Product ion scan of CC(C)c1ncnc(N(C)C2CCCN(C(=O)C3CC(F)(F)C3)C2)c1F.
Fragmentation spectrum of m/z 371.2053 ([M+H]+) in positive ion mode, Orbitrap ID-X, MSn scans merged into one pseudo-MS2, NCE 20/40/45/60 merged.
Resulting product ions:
strong (>30%): 138.0913 [C8H12NO+] 154.0775 [C7H9FN3+] 155.0852 170.1088 [C8H13FN3+] 182.0975 [C10H13FNO+] 202.1038 [C10H14F2NO+]
medium (5-30%): 51.0229 [C4H3+] 55.0178 [C3H3O+] 71.0290 [C4H4F+] 73.0321 84.0807 [C5H10N+] 86.0400 [C4H5FN+] 99.0240 [C5H4FO+] 134.0712 [C7H8N3+] 154.1026 [C9H13FN+] 371.2053 [C18H26F3N4O+]
